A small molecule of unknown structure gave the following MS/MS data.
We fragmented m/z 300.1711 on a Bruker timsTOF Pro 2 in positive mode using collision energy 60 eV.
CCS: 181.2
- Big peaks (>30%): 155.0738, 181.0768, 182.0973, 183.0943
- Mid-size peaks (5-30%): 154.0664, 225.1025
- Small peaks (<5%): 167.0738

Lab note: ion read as [M+H]+, so M = 300.1711 - 1.0073 = 299.1638 Da.
A 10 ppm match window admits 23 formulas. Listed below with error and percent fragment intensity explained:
C8H23FN7O2P +1.1 ppm, 60%
C17H21N3O2 +1.5 ppm, 75%
C10H18FN9O +6.6 ppm, 77%
Coverage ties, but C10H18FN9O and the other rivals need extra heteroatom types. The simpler C17H21N3O2 is right (+1.5 ppm; RDBE 9).
Working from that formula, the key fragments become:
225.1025 C14H13N2O+, loss of C3H9NO
183.0943 C12H11N2+, loss of C5H11NO2
182.0973 C13H12N+, loss of C4H10N2O2
181.0768 C12H9N2+, loss of C5H13NO2
167.0738 C12H9N+, loss of C5H13N2O2
155.0738 C11H9N+, loss of C6H13N2O2
154.0664 C11H8N+, loss of C6H14N2O2
Observed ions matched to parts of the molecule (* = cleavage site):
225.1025 *C(=O)NC(C)c1ccc(-c2ccncc2)cc1
183.0943 *NC(*)c1ccc(-c2ccncc2)cc1
182.0973 *C(C)c1ccc(-c2ccncc2)cc1
181.0768 *NC(*)c1ccc(-c2ccncc2)cc1
Answer: C17H21N3O2, CC(NC(=O)NCCCO)c1ccc(-c2ccncc2)cc1
